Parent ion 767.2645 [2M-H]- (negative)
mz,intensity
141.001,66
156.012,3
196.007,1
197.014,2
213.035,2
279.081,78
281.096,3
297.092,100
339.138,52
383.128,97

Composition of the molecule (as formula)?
C17H24N2O6S
What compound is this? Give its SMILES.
CC(C)OC1CCN(C(=O)CNS(=O)(=O)c2ccc(C(=O)O)cc2)CC1
MS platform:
Bruker timsTOF Pro 2
Energy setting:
60 eV
CCS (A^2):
262.9
